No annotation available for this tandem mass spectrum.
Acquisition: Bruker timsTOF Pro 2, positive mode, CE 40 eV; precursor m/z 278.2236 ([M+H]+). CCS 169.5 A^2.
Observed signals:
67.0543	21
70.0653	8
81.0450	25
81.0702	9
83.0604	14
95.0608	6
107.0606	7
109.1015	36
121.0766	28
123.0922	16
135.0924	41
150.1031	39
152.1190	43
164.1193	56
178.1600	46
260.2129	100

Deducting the [M+H]+ adduct from the precursor gives 278.2236 - 1.0073 = 277.2163 Da.
Only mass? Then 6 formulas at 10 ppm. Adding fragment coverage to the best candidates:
C13H28FN3O2 -0.8 ppm, 22%
C14H32NO2P -2.7 ppm, 2%
C16H27N3O +3.3 ppm, 100%
C9H24FN9 +8.9 ppm, 27%
C13H31N3OS -8.9 ppm, 2%
Under C16H27N3O, m/z 260.2129 reads as C16H26N3+; under C9H24FN9 it has no valid formula.
C16H27N3O explains the most fragment signal, so it is taken as the formula (+3.3 ppm, 5 rings plus double bonds).
Reading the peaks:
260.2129 C16H26N3+, loss of water (H2O)
178.1600 C12H20N+, loss of C4H8N2O
164.1193 C9H14N3+, loss of C7H14O
152.1190 C8H14N3+, loss of C8H14O
135.0924 C8H11N2+, loss of C8H17NO
Fragment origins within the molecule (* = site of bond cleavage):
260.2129 *C1(CN2CCCC(c3ccn[nH]3)C2)CCC(C)CC1
164.1193 *CN1CCCC(c2ccn[nH]2)C1
152.1190 *N1CCCC(c2ccn[nH]2)C1
135.0924 *CCCC(C*)c1ccn[nH]1
Structure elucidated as CC1CCC(O)(CN2CCCC(c3ccn[nH]3)C2)CC1; its formula is C16H27N3O.
